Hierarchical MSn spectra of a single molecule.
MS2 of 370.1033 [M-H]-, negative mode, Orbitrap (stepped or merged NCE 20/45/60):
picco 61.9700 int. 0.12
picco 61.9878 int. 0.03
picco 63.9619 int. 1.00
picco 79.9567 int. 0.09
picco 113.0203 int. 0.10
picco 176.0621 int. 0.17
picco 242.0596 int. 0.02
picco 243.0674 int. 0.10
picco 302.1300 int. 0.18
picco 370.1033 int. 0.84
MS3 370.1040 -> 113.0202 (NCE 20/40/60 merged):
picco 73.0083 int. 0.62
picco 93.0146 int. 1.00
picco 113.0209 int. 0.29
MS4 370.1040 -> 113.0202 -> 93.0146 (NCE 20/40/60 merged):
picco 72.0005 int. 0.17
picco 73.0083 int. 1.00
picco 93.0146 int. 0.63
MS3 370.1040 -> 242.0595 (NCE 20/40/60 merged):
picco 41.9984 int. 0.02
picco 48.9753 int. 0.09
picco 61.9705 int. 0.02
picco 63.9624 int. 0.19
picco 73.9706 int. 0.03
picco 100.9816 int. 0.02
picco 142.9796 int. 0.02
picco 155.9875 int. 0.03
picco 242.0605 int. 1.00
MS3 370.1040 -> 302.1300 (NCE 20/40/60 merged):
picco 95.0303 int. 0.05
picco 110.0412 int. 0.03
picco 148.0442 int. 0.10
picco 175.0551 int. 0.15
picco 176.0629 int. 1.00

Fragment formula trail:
C16H18F2N3O3S- -(C10H15N3O3S)-> C6H3F2- -(FH)-> C6H2F-
C16H18F2N3O3S- -(C7H6F2)-> C9H12N3O3S-
Q: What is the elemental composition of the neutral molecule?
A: C16H19F2N3O3S
Q: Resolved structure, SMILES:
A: O=S(=O)(Cc1cc(F)ccc1F)Nc1cnn(CC2CCCCO2)c1
